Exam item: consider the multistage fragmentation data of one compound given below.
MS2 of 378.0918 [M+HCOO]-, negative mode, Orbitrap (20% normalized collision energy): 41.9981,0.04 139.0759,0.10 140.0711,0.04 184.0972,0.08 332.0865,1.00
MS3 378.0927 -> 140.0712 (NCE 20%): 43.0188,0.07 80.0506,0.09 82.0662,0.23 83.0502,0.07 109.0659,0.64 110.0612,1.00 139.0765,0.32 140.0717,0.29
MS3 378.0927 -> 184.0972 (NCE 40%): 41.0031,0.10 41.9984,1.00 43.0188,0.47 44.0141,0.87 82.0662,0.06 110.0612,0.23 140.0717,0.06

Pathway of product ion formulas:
C16H19ClF2NO5- -(C9H9ClF2O3)-> C7H10NO2-
C16H19ClF2NO5- -(C7H5ClF2O2)-> C9H14NO3-
Molecular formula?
C15H18ClF2NO3
Which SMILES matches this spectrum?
c1c(F)c(F)cc(Cl)c1C(=O)NC(CCO)C1CCOCC1
